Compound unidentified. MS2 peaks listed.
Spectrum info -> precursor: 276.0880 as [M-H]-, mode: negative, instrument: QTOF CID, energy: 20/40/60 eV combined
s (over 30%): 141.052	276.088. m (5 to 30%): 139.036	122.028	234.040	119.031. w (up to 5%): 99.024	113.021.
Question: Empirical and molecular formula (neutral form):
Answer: C12H17F2NO2S
Question: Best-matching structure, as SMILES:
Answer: CCCS(=O)(=O)NCC(C)c1ccc(F)c(F)c1
